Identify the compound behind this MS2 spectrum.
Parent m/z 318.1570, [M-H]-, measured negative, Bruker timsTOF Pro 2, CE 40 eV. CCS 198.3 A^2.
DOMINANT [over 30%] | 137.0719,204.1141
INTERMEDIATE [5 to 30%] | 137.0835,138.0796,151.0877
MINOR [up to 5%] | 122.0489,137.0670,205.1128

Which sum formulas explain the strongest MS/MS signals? 204.1141 C11H14N3O-, 151.0877 C8H11N2O-, 137.0719 C7H9N2O-. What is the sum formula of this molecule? C15H21N5O3. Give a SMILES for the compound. CCCn1nccc1C(=O)NC1(c2nc(C)no2)CCOCC1. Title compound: N-[4-(3-methyl-1,2,4-oxadiazol-5-yl)oxan-4-yl]-1-propyl-1H-pyrazole-5-carboxamide.
